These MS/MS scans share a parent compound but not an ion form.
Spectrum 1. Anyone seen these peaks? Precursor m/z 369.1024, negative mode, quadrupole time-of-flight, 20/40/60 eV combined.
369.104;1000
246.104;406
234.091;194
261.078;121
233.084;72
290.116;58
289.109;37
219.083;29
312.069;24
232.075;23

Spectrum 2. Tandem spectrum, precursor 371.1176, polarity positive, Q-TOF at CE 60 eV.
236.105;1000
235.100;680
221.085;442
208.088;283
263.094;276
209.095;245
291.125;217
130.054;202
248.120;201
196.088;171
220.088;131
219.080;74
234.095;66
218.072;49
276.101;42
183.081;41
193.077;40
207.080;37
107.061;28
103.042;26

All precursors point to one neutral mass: 370.1097 from 369.1024 as [M-H]-, 370.1103 from 371.1176 as [M+H]+.
{"formula": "C18H18N4O3S", "fragments": "from the [M-H]- precursor, 290.116 C17H14N4O-, 289.109 C17H13N4O-, 261.078 C15H9N4O-, 233.084 C14H9N4-", "smiles": "CCC(=O)Nc1ccc(Nc2ncnc3ccc(S(C)(=O)=O)cc23)cc1"}
